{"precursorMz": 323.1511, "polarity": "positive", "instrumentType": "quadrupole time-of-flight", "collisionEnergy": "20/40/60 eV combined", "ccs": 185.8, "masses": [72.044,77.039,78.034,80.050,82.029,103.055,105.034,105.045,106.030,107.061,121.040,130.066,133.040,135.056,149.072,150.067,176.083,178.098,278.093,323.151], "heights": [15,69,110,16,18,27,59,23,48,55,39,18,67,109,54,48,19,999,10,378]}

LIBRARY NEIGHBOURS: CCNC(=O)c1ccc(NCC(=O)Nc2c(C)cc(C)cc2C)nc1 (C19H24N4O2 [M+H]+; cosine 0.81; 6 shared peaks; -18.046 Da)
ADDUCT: [M+H]+
CANDIDATE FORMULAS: C18H18N4O2 (+2.6 ppm), C10H22N6O4S (+4.7 ppm), C14H24ClFN2O3 (-6.6 ppm), C11H23FN6S2 (+8.9 ppm), C11H23N4O5P (+10.0 ppm); 39 CHNOPSFCl formulas within 10 ppm
FORMULA: C18H18N4O2
GROUPS: amide, benzene ring, pyridine
SMILES: CCNC(=O)c1ccc(NCc2cc(-c3ccccc3)on2)nc1
